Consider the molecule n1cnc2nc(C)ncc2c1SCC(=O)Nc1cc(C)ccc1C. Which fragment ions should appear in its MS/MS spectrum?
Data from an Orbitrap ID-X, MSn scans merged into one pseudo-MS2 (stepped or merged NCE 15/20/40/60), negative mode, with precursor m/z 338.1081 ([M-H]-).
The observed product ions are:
strong (>30%): 161.0466 169.0770 177.0236 [C7H5N4S-] 196.0877 237.1142 264.1246
medium (5-30%): 41.9984 [CNO-] 57.9755 [CNS-] 191.0391 [C8H7N4S-] 338.1069 [C17H16N5OS-]
weak (<5%): 81.9756 90.0097 91.0301 118.0410 133.0518 [C6H5N4-] 157.0515 158.0471 159.0673 223.0987 262.1094
